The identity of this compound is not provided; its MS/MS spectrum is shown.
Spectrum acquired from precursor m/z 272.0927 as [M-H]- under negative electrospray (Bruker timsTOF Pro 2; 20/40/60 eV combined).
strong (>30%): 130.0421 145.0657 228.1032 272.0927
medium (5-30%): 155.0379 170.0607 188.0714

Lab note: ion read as [M-H]-, so M = 272.0927 + 1.0073 = 273.1000 Da.
We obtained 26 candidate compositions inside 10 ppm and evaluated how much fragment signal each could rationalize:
C15H15NO4 -0.5 ppm, 100%
C8H21ClN3O3P -3.4 ppm, 88%
C11H11N7O2 +9.4 ppm, 85%
Fragment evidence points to C15H15NO4; deviation -0.5 ppm, 9 rings plus double bonds.
Peak-by-peak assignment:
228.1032 C14H14NO2-, loss of carbon dioxide (CO2)
188.0714 C11H10NO2-, loss of C4H4O2
170.0607 C11H8NO-, loss of C4H6O3
145.0657 C10H9O-, loss of C5H5NO3
130.0421 C9H6O-, loss of C6H8NO3
Fragment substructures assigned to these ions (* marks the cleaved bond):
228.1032 *CC(C*)NC(=O)c1coc2ccc(CC)cc12
188.0714 *NC(=O)c1coc2ccc(CC)cc12
145.0657 *c1coc2ccc(CC)cc12
130.0421 *Cc1ccc2occ(*)c2c1
Answer: C15H15NO4, CCc1ccc2occ(C(=O)NC3COC(=O)C3)c2c1
